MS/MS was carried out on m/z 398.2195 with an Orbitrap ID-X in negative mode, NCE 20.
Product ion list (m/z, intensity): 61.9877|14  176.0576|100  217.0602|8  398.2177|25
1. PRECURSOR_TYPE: [M-H]-
2. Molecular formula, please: C21H29N5O3
3. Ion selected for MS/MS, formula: C21H28N5O3-
4. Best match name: N-[6-({METHYL[3-(1,3,5-TRIMETHYL-1H-PYRAZOL-4-YL)PROPYL]CARBAMOYL}METHOXY)PYRIDIN-3-YL]CYCLOPROPANECARBOXAMIDE
5. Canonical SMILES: O(CC(=O)N(C)CCCc1c(C)nn(C)c1C)c1ccc(NC(=O)C2CC2)cn1
